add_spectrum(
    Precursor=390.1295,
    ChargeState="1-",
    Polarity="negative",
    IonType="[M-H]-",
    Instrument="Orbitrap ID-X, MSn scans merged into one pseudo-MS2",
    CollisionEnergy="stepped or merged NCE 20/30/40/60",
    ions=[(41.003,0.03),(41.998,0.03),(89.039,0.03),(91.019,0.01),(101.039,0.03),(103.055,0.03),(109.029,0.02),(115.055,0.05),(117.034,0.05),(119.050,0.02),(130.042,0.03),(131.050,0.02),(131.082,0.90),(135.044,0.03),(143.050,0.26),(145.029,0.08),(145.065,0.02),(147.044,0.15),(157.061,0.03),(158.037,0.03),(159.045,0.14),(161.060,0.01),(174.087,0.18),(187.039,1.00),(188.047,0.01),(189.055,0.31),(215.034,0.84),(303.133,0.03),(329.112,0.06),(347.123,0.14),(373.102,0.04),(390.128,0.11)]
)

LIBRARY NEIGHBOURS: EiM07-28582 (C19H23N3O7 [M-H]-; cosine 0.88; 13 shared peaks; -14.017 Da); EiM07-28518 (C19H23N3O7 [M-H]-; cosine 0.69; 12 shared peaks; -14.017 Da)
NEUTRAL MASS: 391.1380
FORMULA: C18H21N3O7
FRAGMENTS: 215.034 C12H7O4-, 189.055 C11H9O3-, 187.039 C11H7O3-, 143.050 C10H7O-, 131.082 C5H11N2O2-
NAME: EiM07-20341
SMILES: Cc1c(CC(=O)NC(CCCNC(N)=O)C(=O)O)c(=O)oc2cc(O)ccc12
